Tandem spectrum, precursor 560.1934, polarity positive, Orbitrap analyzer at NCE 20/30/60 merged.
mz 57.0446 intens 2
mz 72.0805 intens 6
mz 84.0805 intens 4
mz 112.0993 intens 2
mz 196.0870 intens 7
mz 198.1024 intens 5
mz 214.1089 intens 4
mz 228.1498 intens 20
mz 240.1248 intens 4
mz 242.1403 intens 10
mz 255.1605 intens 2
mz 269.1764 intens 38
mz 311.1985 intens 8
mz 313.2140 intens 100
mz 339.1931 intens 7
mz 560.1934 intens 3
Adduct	[M+H]+
Formula	C26H31Cl2N7O3
Fragments	313.2140 C17H25N6+, 311.1985 C17H23N6+, 242.1403 C13H16N5+
Class	Diazinanes / Piperazines
Groups	methoxy; tertiary amine; aniline nitrogen; urea; benzene ring; piperazine; pyrimidine
Smiles	N1(c2ccc(Nc3cc(N(C)C(=O)Nc4c(Cl)c(OC)cc(OC)c4Cl)ncn3)cc2)CCN(CC)CC1
Name	Infigratinib
